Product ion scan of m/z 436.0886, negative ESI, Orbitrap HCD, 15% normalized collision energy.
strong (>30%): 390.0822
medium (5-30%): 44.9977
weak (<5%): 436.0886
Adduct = [M+HCOO]-
Formula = C18H22BrN3O2
Smiles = O=C(CCc1cccc(Br)c1)NC1CC(Cn2ccnc2)CC1O
